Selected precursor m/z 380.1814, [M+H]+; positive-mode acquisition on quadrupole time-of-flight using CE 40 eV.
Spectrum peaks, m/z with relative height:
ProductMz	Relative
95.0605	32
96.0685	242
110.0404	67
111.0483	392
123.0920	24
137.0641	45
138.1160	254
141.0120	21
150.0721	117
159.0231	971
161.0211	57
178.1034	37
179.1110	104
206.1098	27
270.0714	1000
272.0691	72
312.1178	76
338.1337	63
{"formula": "C19H26FN3O2S", "smiles": "Cc1nn(C(C)C)c(C)c1S(=O)(=O)N(c1ccccc1F)C1CCCC1", "name": "N-cyclopentyl-N-(2-fluorophenyl)-3,5-dimethyl-1-(propan-2-yl)-1H-pyrazole-4-sulfonamide"}
